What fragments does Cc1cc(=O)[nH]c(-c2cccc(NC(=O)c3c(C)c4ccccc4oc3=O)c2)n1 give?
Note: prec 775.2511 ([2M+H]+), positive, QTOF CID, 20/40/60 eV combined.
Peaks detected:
**Strong (>30%)** 388.129 [C22H18N3O4+] 187.040 [C11H7O3+]
**Medium (5-30%)** 370.120 [C22H16N3O3+]
**Weak (<5%)** 202.099 [C11H12N3O+]
